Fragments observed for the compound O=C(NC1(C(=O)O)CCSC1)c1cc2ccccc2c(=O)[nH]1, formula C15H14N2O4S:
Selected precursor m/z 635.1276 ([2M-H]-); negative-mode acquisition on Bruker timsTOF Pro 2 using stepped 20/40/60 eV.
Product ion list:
# m/z	height
144.0454	169
227.0828	1000
239.0827	220
CCS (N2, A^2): 241.8
